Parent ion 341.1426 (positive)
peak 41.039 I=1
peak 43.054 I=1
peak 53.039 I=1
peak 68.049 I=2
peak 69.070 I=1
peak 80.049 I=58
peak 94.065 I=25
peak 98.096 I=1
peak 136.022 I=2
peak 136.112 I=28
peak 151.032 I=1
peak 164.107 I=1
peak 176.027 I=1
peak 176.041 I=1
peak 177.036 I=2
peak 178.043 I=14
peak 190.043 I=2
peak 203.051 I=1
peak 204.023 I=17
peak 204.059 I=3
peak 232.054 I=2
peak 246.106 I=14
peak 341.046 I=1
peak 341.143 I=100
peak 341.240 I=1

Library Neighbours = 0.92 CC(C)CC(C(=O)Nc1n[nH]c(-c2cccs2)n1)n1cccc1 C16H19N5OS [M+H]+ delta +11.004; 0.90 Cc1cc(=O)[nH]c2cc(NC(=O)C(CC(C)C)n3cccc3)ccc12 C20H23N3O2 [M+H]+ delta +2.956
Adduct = [M+H]+
Formula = C18H20N4OS
Smiles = c1sc(NC(=O)C(CC(C)C)n2cccc2)nc1-c1cccnc1
Instrument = Orbitrap ID-X
Collision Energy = NCE 20/45/60 merged
